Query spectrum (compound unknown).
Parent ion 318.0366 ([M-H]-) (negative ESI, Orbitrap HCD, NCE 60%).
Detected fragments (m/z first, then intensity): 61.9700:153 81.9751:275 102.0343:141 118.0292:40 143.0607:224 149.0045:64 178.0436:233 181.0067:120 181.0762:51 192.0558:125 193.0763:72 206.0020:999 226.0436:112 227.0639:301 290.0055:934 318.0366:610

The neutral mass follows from [M-H]- as 318.0366 + 1.0073 = 319.0439 Da.
Against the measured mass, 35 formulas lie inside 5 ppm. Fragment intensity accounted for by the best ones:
C13H15ClFNO3S -2.0 ppm, 88%
C14H13N3O2S2 -3.3 ppm, 100%
C14H10FN3O3S +3.7 ppm, 68%
Formula C14H13N3O2S2 matches the most product ion signal (-3.3 ppm, 10 rings plus double bonds).
Here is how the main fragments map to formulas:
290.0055 C12H8N3O2S2-, loss of ethylene (C2H4)
227.0639 C13H11N2S-, loss of CHNO2S
178.0436 C8H8N3S-, loss of C6H4O2S
81.9751 C3NS-, loss of C11H12N2O2S
61.9700 NOS-, loss of C14H12N2OS
Bond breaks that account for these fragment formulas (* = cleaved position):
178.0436 *N=C(*)Nc1nc2c(s1)CCCC2
Output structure O=S1(=O)N=C(Nc2nc3c(s2)CCCC3)c2ccccc21, formula C14H13N3O2S2.
